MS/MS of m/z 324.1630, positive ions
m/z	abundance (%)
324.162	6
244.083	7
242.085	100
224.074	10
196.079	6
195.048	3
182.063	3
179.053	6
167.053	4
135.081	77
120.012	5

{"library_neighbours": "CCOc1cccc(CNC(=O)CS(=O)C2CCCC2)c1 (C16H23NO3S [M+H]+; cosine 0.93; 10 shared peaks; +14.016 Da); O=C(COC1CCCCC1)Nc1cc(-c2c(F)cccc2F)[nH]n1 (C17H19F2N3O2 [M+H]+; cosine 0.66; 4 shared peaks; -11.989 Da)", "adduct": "[M+H]+", "candidate_formulas": "C15H19F2N5O (-0.1 ppm), C17H25NO3S (+0.6 ppm), C9H21F4N5O3 (-7.2 ppm), C15H24F3NOS (+8.2 ppm); 27 CHNOPSFCl formulas within 10 ppm", "formula": "C17H25NO3S", "fragments": "242.085 C11H16NO3S+, 224.074 C11H14NO2S+, 196.079 C10H14NOS+, 135.081 C9H11O+, 120.012 C3H6NO2S+", "rdbe": "6", "smiles": "CCOc1cccc(CNC(=O)CS(=O)C2CCCCC2)c1", "instrument": "Bruker timsTOF Pro 2", "collision_energy": "20 eV", "ccs": "175.2"}
